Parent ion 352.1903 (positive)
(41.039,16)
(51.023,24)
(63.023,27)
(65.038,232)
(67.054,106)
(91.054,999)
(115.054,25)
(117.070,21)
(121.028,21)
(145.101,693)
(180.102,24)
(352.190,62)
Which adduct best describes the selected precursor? [M+H]+
Which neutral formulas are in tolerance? C22H25NO3 (-1.2 ppm), C16H26N5O2P (+1.7 ppm), C15H22FN7O2 (+3.2 ppm), C19H26FNO4 (-4.5 ppm), C12H26ClF4N5 (+4.9 ppm); 21 CHNOPSFCl formulas within 5 ppm
Which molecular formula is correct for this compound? C22H25NO3
Best-matching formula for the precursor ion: C22H26NO3+
What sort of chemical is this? Benzenoids > Benzene and substituted derivatives > Phenylacetamides
Putative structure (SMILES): CC(NC(=O)C1(c2ccccc2)CCCC1)C1COc2ccccc2O1
MS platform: Orbitrap ID-X, MSn scans merged into one pseudo-MS2
Collision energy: NCE 20/30/40/60 merged
